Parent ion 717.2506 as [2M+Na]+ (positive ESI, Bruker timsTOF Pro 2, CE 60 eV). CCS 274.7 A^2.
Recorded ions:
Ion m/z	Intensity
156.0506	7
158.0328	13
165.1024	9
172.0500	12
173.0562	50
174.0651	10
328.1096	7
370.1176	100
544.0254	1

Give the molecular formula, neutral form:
C17H21N3O3S
Determine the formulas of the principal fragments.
158.0328 C6H5N3NaO+
Functional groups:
amide; sulfonamide; benzene ring; pyridine
Candidate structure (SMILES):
CC(=O)Nc1ncccc1NS(=O)(=O)c1ccc(CC(C)C)cc1
Known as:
N-{3-[4-(2-methylpropyl)benzenesulfonamido]pyridin-2-yl}acetamide
